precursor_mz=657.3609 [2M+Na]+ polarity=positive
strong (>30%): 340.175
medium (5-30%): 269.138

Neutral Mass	317.1852
Formula	C16H23N5O2
Fragments	340.175 C16H23N5NaO2+
Rdbe	8
Smiles	CCc1nnc(CC2CCC(NC(=O)c3cc(C)n(C)n3)C2)o1
Instrument	Bruker timsTOF Pro 2
Collision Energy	60 eV
Ccs	270.4
